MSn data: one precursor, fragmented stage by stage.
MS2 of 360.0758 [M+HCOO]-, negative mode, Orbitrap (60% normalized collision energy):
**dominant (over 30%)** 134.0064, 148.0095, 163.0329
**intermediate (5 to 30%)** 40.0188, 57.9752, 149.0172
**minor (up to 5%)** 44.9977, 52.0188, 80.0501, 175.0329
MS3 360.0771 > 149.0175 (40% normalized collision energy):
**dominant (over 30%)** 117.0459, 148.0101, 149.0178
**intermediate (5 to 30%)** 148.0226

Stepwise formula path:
C15H14N5O4S- -(C8H9N3O4)-> C7H5N2S-
Q: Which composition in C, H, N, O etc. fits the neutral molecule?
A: C14H13N5O2S
Q: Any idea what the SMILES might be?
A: O=C(O)c1cn(C2CCN(c3nc4ccccc4s3)C2)nn1
